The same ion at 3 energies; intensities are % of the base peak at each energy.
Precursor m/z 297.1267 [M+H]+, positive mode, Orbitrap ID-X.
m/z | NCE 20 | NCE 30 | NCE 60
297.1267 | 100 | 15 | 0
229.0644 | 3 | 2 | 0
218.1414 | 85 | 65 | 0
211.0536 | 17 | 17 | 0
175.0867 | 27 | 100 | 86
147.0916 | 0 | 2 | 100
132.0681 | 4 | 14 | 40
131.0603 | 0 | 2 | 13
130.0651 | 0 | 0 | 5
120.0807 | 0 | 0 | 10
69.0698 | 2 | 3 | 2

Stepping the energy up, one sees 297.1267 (C14H21N2O3S+) lose its lead to 147.0916 (C9H11N2+).
Q: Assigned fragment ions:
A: 218.1414 C13H18N2O+, 211.0536 C9H11N2O2S+, 175.0867 C10H11N2O+, 147.0916 C9H11N2+, 132.0681 C8H8N2+, 131.0603 C8H7N2+, 120.0807 C8H10N+
Q: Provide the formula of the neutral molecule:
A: C14H20N2O3S
Q: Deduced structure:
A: Cc1cccc(C2=NC(C(C)C)CO2)c1NS(C)(=O)=O
